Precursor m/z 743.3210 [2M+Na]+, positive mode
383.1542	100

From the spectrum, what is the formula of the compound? C20H22F2N2O2. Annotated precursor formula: C40H44F4N4NaO4+. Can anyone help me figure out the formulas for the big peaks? 383.1542 C20H22F2N2NaO2+. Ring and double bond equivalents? 10. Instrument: Bruker timsTOF Pro 2. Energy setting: 40 eV. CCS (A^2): 263.6.
